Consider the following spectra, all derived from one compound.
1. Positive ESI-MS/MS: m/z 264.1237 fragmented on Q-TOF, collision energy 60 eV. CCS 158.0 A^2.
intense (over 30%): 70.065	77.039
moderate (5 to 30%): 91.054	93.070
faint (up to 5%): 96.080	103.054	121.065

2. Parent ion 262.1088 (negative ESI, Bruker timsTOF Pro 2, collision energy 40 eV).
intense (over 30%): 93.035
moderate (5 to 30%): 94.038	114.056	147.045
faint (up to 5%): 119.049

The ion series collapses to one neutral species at 263.1164 from 264.1237 as [M+H]+, 263.1161 from 262.1088 as [M-H]-.
- What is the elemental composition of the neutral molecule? C14H17NO4
- Give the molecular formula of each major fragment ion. from the [M-H]- precursor, 147.045 C9H7O2-; 119.049 C8H7O-; 114.056 C5H8NO2-; 93.035 C6H5O-
- Report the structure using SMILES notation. c1cccc(OC(C)C(=O)N2CCCC2C(=O)O)c1
- Best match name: (2R)-1-(2-phenoxypropanoyl)pyrrolidine-2-carboxylic acid
